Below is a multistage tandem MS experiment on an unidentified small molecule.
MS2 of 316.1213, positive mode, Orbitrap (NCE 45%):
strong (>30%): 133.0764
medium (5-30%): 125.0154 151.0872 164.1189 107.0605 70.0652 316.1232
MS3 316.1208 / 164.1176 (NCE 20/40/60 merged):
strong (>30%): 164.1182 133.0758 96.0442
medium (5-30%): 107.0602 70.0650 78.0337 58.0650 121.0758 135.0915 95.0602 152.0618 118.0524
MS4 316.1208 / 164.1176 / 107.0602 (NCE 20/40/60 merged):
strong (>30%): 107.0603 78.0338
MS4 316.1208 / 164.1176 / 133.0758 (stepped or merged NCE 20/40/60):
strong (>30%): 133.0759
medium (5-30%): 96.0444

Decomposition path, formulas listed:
C17H19ClN3O+, minus C8H5ClO gives C9H14N3+, minus C3H7N gives C6H7N2+
C17H19ClN3O+, minus C8H5ClO gives C9H14N3+, minus CH5N gives C8H9N2+
Give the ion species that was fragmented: [M+H]+. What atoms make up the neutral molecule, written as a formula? C17H18ClN3O. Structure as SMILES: N(C)(C(=O)Cc1ccccc1Cl)C1CN(c2ccccn2)C1.
